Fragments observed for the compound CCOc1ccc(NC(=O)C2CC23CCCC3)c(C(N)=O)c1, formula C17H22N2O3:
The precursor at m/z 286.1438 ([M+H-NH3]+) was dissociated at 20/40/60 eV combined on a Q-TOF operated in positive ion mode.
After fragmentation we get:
77.039 | 5; 79.054 | 7; 81.070 | 10; 105.034 | 4; 108.045 | 3; 132.045 | 10; 136.040 | 3; 149.047 | 5; 160.040 | 24; 177.042 | 2; 178.050 | 32; 188.071 | 5; 206.082 | 100; 218.081 | 3; 286.144 | 19
